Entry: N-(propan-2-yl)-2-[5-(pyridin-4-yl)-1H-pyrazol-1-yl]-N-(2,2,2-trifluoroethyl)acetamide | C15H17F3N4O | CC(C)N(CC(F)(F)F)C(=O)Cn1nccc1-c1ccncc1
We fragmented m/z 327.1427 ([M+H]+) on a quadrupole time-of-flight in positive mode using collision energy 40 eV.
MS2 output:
+++ [30-100%]: 158.072 [C9H8N3+]; 285.096 [C12H12F3N4O+]
++ [5-30%]: 186.067 [C10H8N3O+]; 327.143 [C15H18F3N4O+]
+ [0-5%]: 146.072 [C8H8N3+]
